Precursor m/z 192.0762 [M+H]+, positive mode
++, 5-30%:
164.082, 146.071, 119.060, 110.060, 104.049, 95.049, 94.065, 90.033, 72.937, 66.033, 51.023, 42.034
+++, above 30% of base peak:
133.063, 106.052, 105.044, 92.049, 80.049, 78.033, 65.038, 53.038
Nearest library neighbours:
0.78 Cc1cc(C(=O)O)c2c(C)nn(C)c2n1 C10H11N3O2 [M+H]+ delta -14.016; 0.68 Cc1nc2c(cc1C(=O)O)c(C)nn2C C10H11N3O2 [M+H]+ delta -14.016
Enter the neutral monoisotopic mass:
191.0695
State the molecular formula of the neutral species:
C9H9N3O2
Write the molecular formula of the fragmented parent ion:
C9H10N3O2+
Peak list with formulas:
164.082 C8H10N3O+; 146.071 C8H8N3+; 133.063 C7H7N3+
2D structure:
Cc1cc(C(=O)O)c2cnn(C)c2n1
Compound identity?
1,6-dimethyl-1H-pyrazolo[3,4-b]pyridine-4-carboxylic acid
Which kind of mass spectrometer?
Orbitrap ID-X
CE:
NCE 60
